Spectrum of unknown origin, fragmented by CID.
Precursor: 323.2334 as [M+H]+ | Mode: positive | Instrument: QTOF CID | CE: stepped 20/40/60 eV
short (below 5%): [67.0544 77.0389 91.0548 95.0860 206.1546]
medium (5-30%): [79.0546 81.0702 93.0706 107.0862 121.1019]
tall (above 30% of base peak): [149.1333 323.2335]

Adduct [M+H]+ -> M = 323.2334 - 1.0073 = 322.2261 Da
Elemental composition C18H30N2O3 (+1.5 ppm, RDBE 5), picked from 16 formulas within 10 ppm.
Interpretation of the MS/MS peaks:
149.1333 C11H17+, loss of C7H14N2O3
107.0862 C8H11+, loss of C10H20N2O3
93.0706 C7H9+, loss of C11H22N2O3
81.0702 C6H9+, loss of C12H22N2O3
79.0546 C6H7+, loss of C12H24N2O3
Proposed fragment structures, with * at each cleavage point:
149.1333 *CC12CC3CC(CC(C3)C1)C2
Record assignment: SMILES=CN(CC12CC3CC(CC(C3)C1)C2)C(=O)NCC1COCCO1; formula=C18H30N2O3
